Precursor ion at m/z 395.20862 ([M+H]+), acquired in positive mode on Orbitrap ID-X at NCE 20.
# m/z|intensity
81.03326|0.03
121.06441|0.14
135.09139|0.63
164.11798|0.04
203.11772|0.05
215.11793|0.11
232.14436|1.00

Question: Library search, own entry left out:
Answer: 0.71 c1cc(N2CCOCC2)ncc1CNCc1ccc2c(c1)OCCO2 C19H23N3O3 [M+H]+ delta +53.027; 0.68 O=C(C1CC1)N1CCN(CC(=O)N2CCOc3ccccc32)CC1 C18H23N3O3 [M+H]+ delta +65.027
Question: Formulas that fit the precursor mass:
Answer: C19H27FN4O4 (-0.7 ppm), C22H26N4O3 (+2.2 ppm), C16H28F2N4O5 (-3.6 ppm), C20H23FN8 (-4.1 ppm), C17H27ClN8O (+4.3 ppm); 38 CHNOPSFCl formulas within 5 ppm
Question: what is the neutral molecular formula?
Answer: C22H26N4O3
Question: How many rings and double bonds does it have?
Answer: 12
Question: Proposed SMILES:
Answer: Cn1nc(CN(Cc2ccco2)C(=O)NCc2ccc(OC)cc2)c2c1CCC2
